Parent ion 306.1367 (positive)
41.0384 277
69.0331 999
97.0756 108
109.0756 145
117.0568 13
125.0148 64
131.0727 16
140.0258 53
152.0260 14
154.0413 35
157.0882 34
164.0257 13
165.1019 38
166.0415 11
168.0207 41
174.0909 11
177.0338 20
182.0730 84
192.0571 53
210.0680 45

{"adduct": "[M+H]+", "formula": "C16H20ClN3O", "diagnostic_ions": "125.0148 = chlorobenzyl", "smiles": "c1(C)cc(C)n(CC(C)C(=O)Nc2cc(Cl)ccc2C)n1", "instrument": "Orbitrap ID-X", "collision_energy": "NCE 60"}
